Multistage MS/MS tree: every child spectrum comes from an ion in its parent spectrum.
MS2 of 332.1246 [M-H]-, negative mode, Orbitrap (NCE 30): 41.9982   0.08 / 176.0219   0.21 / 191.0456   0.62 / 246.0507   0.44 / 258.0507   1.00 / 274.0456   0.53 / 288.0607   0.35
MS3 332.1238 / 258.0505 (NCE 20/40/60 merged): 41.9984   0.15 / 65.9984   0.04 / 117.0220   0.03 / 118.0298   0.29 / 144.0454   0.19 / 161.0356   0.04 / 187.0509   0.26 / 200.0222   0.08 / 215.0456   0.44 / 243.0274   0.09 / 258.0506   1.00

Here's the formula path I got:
C16H18N3O5-, minus C4H10O gives C12H8N3O4-
Formula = C16H19N3O5
Smiles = COC1=Cc2c(nc3n(c2=O)C(C)C(=O)NC3(O)C(C)C)OC=C1
